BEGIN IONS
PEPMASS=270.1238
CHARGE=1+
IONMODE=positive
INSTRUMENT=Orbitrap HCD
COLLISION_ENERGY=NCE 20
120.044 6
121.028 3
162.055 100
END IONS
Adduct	[M+H]+
Candidate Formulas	C15H15N3O2 (+0.4 ppm), C7H17ClFN7O (-0.7 ppm), C10H18F3N3S (-3.1 ppm); 9 CHNOPSFCl formulas within 5 ppm
Formula	C15H15N3O2
Class	Anilides
Groups	amide; aniline nitrogen; benzene ring
Smiles	CC(=O)Nc1ccc(C(=O)Nc2ccccc2N)cc1
Name	Tacedinaline
